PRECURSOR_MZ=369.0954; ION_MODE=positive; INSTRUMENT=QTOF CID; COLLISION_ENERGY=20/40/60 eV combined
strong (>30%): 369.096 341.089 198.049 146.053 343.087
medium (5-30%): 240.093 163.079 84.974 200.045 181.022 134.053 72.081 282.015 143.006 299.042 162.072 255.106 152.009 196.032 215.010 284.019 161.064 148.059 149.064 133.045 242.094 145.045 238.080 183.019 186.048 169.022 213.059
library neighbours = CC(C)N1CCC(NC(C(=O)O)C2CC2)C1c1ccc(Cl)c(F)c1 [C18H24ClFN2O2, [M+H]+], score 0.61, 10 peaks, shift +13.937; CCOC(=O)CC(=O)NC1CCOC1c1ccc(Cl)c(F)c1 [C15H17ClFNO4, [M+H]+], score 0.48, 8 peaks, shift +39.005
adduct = [M+H]+
candidate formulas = C16H24Cl2FO2P (+1.7 ppm), C16H18ClFN4OS (+2.0 ppm), C14H20ClF2N2O3P (+3.6 ppm), C9H12F4N10S (-6.0 ppm), C13H18F2N2O6S (+7.5 ppm); 150 CHNOPSFCl formulas within 10 ppm
formula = C16H18ClFN4OS
fragments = 198.049 C10H10ClFN+, 181.022 C10H7ClF+, 163.079 C10H10FN+, 162.072 C10H9FN+, 146.053 C10H7F+, 143.006 C7H5ClF+, 134.053 C9H7F+, 72.081 C4H10N+
smiles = CC(C)N1CCC(NC(=O)c2csnn2)C1c1ccc(Cl)c(F)c1
